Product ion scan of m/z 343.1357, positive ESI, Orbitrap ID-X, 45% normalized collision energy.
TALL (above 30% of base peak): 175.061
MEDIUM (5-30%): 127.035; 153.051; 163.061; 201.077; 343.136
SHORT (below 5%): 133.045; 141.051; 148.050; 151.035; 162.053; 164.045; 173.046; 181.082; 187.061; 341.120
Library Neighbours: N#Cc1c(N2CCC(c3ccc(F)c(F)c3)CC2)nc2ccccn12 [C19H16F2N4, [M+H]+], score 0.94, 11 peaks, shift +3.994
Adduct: [M+H]+
Neutral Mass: 342.1292
Candidate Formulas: C15H29Cl2O2P (+0.6 ppm), C13H16F6N4 (+1.5 ppm), C11H24FN4O3PS (-1.9 ppm), C18H16F2N4O (-2.3 ppm); 35 CHNOPSFCl formulas within 5 ppm
Formula: C18H16F2N4O
Smiles: O=c1[nH]cnc2c(N3CCC(c4ccc(F)c(F)c4)CC3)nccc12
